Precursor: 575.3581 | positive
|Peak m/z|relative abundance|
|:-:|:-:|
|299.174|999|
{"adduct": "[2M+Na]+", "neutral_mass": "276.1838", "formula": "C16H24N2O2", "fragments": "299.174 C16H24N2NaO2+", "instrument": "Bruker timsTOF Pro 2", "collision_energy": "stepped 20/40/60 eV", "ccs": "236.7"}
